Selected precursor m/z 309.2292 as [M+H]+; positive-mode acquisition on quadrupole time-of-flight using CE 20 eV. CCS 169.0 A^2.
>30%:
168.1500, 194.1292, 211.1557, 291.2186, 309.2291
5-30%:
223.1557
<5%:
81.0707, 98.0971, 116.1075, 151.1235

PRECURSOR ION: C16H29N4O2+
NEUTRAL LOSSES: H2O (water) to 291.2186
FORMULA: C16H28N4O2
RDBE: 5
SMILES: C1CCC1(O)CCNC(=O)NCCCc1c(C)nn(C)c1C
